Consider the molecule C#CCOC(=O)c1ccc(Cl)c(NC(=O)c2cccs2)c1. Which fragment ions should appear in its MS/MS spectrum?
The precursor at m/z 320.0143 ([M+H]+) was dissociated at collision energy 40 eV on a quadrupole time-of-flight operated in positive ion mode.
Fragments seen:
[79.054 : 3 | 82.995 : 4 = C4H3S+ | 91.018 : 7 | 99.000 : 5 | 110.991 : 100 = C5H3OS+ | 149.006 : 3 | 170.001 : 14 = C7H5ClNO2+ | 172.023 : 8 = C10H6NS+ | 200.017 : 46 = C11H6NOS+ | 228.012 : 33 = C12H6NO2S+ | 246.021 : 8 = C12H8NO3S+ | 263.989 : 8 = C12H7ClNO2S+]
CCS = 173.9
